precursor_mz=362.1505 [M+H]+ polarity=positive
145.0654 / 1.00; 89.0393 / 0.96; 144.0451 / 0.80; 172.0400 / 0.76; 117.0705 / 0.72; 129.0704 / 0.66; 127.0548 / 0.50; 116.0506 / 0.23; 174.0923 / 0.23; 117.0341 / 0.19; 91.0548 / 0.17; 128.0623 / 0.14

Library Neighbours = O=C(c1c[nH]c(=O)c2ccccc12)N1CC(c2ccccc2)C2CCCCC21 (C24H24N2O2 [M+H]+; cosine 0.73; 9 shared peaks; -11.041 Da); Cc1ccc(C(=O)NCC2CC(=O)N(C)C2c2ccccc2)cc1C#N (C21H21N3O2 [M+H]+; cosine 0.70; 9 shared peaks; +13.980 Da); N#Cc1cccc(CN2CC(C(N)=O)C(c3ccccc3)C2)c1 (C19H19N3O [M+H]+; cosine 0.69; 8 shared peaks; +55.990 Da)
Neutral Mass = 361.1426
Candidate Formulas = C21H19N3O3 (+1.6 ppm), C16H20ClN7O (+4.0 ppm), C11H17F6N7 (-4.8 ppm), C14H24N3O6P (+8.2 ppm); 81 CHNOPSFCl formulas within 10 ppm
Formula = C21H19N3O3
Smiles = NC(=O)C1CN(C(=O)c2c[nH]c(=O)c3ccccc23)CC1c1ccccc1
Instrument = Bruker timsTOF Pro 2
Collision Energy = 60 eV
Ccs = 187.8
